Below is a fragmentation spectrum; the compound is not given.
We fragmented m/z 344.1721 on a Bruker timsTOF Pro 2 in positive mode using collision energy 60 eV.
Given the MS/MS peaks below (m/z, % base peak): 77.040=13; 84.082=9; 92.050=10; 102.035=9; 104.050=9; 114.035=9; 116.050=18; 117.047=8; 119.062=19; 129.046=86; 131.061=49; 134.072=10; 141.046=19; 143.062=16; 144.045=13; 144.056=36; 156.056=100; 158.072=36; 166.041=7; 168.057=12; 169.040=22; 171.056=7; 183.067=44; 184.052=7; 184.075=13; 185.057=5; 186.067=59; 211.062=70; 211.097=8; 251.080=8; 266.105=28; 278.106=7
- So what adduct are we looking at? [M+H]+
- MONOISOTOPIC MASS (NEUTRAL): 343.1644
- State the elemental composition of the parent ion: C17H22N5O3+
- Fragment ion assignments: 266.105 C14H12N5O+; 211.062 C11H7N4O+; 183.067 C10H7N4+; 84.082 C5H10N+; 77.040 C6H5+
- Looking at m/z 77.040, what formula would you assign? C6H5+
- What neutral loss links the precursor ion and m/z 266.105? C3H10O2
- What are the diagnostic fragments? 77.040 = phenyl
- Formula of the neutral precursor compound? C17H21N5O3
- Number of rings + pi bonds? 10
- Which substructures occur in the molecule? alcohol; methoxy; aniline nitrogen; benzene ring; pyrazole; pyrimidine
- What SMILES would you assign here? COCCC(C)(O)CNc1nc2c(cnn2-c2ccccc2)c(=O)[nH]1
